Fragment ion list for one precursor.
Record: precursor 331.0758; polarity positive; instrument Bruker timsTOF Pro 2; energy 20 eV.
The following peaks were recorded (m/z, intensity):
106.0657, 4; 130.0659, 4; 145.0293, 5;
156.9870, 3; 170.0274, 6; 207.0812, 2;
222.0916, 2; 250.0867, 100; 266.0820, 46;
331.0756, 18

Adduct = [M+H]+
Formula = C16H14N2O4S
Groups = amide; sulfonamide; benzene ring; furan
Smiles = c1ccc2cc(C(=O)NCc3ccc(S(N)(=O)=O)cc3)oc2c1
